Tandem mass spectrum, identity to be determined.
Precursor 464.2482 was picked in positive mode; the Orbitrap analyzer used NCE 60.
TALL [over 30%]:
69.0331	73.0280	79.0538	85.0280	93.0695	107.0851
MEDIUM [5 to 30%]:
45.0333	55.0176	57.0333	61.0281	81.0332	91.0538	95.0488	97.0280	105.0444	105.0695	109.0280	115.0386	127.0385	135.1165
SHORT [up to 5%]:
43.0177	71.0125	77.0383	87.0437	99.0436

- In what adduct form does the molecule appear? [M+NH4]+
- Write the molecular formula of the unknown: C21H34O10
- In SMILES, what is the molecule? CC1(C)C2CC=C(COC3OC(COC4OCC(O)C(O)C4O)C(O)C(O)C3O)C1C2
- Best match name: [(1S,5R)-6,6-Dimethylbicyclo[3.1.1]hept-2-en-2-yl]methyl 6-O-alpha-L-arabinopyranosyl-beta-D-glucopyranoside
- Typical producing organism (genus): Rhodiola
